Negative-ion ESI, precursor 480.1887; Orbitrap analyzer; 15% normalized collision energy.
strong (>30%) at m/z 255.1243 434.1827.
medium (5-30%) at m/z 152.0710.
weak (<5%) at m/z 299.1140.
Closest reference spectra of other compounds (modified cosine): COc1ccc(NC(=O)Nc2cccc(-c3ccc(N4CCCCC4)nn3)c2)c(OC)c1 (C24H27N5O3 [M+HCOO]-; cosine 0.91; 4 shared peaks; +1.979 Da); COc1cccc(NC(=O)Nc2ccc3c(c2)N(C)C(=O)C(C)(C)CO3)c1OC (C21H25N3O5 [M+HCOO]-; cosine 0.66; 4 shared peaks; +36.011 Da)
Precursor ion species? [M+HCOO]-
Which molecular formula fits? C23H25N5O4
Fragmentation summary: 434.1827 C23H24N5O4-, 152.0710 C8H10NO2-
Elucidated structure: COc1cc(NC(=O)Nc2cccc(-c3ccc(N4CCOCC4)nn3)c2)cc(OC)c1
Library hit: 3-(3,5-DIMETHOXYPHENYL)-1-{3-[6-(MORPHOLIN-4-YL)PYRIDAZIN-3-YL]PHENYL}UREA
